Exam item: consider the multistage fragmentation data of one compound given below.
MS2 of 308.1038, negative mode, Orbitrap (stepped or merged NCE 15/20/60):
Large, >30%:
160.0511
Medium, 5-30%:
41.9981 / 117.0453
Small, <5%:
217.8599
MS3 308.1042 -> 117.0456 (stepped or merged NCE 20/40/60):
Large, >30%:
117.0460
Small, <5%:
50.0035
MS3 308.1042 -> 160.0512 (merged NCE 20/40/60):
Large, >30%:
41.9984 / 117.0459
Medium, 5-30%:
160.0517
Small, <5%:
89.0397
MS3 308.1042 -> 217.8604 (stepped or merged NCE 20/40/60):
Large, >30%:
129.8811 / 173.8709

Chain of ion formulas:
C17H14N3O3- -(C10H9NO3)-> C7H5N2-
C17H14N3O3- -(C9H8O2)-> C8H6N3O-
1. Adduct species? [M-H]-
2. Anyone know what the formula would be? C17H15N3O3
3. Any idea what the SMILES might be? O=C(NCC(C(=O)O)c1ccccc1)c1cnn2ccccc12
